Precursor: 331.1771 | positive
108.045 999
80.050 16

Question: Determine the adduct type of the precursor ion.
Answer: [M+H]+
Question: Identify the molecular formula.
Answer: C17H22N4O3
Question: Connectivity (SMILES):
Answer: c1c(C(=O)NCC2CC(c3nc(C4CC4)no3)CC2O)ccn1C
Question: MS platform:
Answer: Bruker timsTOF Pro 2
Question: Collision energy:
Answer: 40 eV
Question: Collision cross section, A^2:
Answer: 188.1
